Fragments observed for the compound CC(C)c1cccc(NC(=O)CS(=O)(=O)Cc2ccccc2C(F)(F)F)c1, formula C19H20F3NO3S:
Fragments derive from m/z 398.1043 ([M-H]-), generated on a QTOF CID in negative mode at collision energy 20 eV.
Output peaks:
{"peak_mz": [153.0524,167.0175,173.0586,174.0920,199.0372,237.0207,239.0623,262.9997,398.1046], "y": [13,7,100,2,6,16,28,6,84], "ion": ["","C8H7O2S-","","C11H12NO-","","C9H8F3O2S-","C11H13NO3S-","C10H6F3O3S-","C19H19F3NO3S-"]}
Collision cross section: 183.8
